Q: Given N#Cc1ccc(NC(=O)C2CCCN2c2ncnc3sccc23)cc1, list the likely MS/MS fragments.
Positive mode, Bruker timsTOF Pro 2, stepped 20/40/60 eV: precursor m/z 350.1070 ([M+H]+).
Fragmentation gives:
mz,intensity,formula
350.108,999,C18H16N5OS+
177.036,266,
176.029,210,C8H6N3S+
204.060,192,C10H10N3S+
150.025,165,
205.067,113,
136.010,79,C6H4N2S+
175.033,43,C9H7N2S+
232.055,26,C11H10N3OS+
CCS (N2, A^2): 189.6
